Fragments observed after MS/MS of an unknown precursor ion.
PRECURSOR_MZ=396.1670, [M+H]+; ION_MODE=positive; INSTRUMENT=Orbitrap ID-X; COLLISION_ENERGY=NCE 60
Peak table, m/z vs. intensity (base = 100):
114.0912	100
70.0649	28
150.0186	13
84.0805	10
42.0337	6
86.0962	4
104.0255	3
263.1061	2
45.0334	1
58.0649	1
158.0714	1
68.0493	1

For [M+H]+ the neutral molecule weighs 396.1670 - 1.0073 = 395.1597.
Within 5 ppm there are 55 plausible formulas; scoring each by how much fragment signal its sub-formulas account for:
C20H21N5O4 +0.9 ppm, 100%
C17H22FN5O5 -2.0 ppm, 100%
C15H22ClN9O2 +3.1 ppm, 100%
C14H22N9O3P +3.5 ppm, 100%
Coverage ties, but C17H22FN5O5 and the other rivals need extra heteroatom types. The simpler C20H21N5O4 is right (+0.9 ppm; RDBE 13).
Can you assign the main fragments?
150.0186 C7H4NO3+, loss of C13H18N4O
114.0912 C6H12NO+, loss of C14H10N4O3
86.0962 C5H12N+, loss of C15H10N4O4
84.0805 C5H10N+, loss of C15H12N4O4
70.0649 C4H8N+, loss of C16H14N4O4
42.0337 C2H4N+, loss of C18H18N4O4
Fragment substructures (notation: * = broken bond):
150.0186 *C(=O)c1cccc([N+](=O)[O-])c1
114.0912 *CCN1CCOCC1
What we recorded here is IRAK-1-4 Inhibitor I, with formula C20H21N5O4 and SMILES O=C(Nc1nc2ccccc2n1CCN1CCOCC1)c1cccc([N+](=O)[O-])c1.
Assign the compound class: Organoheterocyclic compounds / Benzimidazoles
